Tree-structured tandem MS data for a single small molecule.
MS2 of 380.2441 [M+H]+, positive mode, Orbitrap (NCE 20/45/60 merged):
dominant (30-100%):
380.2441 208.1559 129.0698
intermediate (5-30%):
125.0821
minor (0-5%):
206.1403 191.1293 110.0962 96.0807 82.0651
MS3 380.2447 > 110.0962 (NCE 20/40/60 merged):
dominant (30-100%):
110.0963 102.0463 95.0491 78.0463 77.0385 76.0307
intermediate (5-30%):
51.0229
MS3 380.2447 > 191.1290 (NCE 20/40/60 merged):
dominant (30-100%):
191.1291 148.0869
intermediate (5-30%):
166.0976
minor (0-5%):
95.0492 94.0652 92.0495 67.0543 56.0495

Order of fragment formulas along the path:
C22H30N5O+ -(C15H18N4O)-> C7H12N+
C22H30N5O+ -(C12H15NO)-> C10H15N4+
Q: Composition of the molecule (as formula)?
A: C22H29N5O
Q: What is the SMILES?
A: O=C(CC1CCc2ccccc2C1)N1CCC(c2nnc3n2CCNC3)CC1
